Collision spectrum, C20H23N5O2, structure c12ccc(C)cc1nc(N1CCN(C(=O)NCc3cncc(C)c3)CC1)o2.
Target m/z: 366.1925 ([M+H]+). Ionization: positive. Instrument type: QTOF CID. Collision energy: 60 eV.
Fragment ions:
BIG PEAKS: 107.074 [C7H9N+],149.072 [C8H9N2O+],175.087 [C10H11N2O+]
MID-SIZE PEAKS: 106.066 [C7H8N+],107.050,117.058,148.074,218.129 [C12H16N3O+]
